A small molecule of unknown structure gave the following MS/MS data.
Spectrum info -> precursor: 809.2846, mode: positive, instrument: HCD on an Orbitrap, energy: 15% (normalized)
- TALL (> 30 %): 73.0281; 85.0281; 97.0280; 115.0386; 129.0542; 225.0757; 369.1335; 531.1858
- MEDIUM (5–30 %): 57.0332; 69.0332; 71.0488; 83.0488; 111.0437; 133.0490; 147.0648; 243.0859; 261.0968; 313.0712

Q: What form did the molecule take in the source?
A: [M+H]+
Q: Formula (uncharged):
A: C38H48O19
Q: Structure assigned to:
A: Epimedin B
Q: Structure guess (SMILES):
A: COc1ccc(-c2oc3c(CC=C(C)C)c(OC4OC(CO)C(O)C(O)C4O)cc(O)c3c(=O)c2OC2OC(C)C(O)C(O)C2OC2OCC(O)C(O)C2O)cc1
Q: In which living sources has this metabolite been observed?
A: Epimedium sagittatum, Epimedium diphyllum and others
